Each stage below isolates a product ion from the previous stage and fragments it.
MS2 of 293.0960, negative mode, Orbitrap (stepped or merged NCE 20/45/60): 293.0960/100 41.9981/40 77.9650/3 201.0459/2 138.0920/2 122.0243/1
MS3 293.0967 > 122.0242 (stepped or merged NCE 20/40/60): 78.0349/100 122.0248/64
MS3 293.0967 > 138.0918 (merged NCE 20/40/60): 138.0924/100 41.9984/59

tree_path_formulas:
C14H17N2O3S- -(C6H5NO2S)-> C8H12NO-
How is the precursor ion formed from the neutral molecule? [M-H]-. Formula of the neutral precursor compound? C14H18N2O3S. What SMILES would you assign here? O=C(NS(=O)(=O)Cc1cccnc1)C1CCC2CC2C1.
